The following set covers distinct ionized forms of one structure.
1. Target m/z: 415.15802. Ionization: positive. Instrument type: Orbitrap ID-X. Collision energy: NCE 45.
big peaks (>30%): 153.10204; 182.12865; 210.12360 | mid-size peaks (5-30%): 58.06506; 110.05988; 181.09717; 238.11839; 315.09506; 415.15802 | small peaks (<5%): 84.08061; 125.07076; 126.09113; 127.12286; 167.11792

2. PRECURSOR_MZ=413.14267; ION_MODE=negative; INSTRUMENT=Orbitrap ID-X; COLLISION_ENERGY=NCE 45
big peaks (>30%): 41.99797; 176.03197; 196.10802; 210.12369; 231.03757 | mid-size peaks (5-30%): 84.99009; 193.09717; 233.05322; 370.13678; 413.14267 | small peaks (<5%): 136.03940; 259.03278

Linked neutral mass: 414.1507 from 415.15802 as [M+H]+; 414.1499 from 413.14267 as [M-H]-
Q: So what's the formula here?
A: C18H21F3N4O4
Q: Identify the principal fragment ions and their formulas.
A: from the [M+H]+ precursor, 238.11839 C11H16N3O3+; 210.12360 C10H16N3O2+; 182.12865 C9H16N3O+; 153.10204 C8H13N2O+; 110.05988 C6H8NO+
Q: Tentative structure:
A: CCN1CCC2(CC1)NC(=O)N(CC(=O)Nc1ccc(OC(F)(F)F)cc1)C2=O
